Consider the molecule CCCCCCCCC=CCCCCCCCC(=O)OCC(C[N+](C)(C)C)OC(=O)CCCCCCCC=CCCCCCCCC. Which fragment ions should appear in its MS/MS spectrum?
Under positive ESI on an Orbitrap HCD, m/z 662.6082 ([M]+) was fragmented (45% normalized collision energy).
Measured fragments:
55.0540 (75, C4H7+), 67.0539 (72, C5H7+), 69.0696 (92, C5H9+), 81.0695 (100, C6H9+), 83.0853 (58, C6H11+), 95.0854 (99, C7H11+), 97.1008 (50, C7H13+), 109.1009 (46, C8H13+), 121.1008 (52, C9H13+), 135.1165 (52, C10H15+)
